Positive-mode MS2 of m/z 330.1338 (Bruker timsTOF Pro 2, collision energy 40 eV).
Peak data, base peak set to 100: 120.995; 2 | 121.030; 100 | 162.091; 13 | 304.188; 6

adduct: [M+H]+
candidate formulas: C18H19NO5 (+0.6 ppm), C19H20FNOS (+4.7 ppm), C11H24FN3O3S2 (+6.7 ppm), C16H18F3NO3 (+8.0 ppm), C17H20N3O2P (-8.5 ppm); 49 CHNOPSFCl formulas within 10 ppm
formula: C18H19NO5
precursor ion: C18H20NO5+
fragments: 162.091 C10H12NO+, 121.030 C7H5O2+
smiles: O=C(NCc1ccc(C(=O)O)o1)c1cccc(OC2CCCC2)c1
